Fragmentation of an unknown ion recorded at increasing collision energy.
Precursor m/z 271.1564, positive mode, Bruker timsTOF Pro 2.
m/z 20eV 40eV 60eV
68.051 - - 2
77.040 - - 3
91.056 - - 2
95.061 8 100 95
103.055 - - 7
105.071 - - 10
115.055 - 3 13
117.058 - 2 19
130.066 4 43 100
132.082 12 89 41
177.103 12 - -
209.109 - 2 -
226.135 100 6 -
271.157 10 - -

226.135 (C14H16N3+) rules the low-energy spectrum, and 130.066 (C9H8N+) rules the high-energy one.
Adduct	[M+H]+
Fragments	226.135 C14H16N3+, 177.103 C10H13N2O+, 132.082 C9H10N+, 130.066 C9H8N+, 117.058 C8H7N+, 115.055 C9H7+, 95.061 C5H7N2+
Formula	C15H18N4O
Smiles	Cc1c[nH]nc1CN1Cc2ccccc2CC1C(N)=O
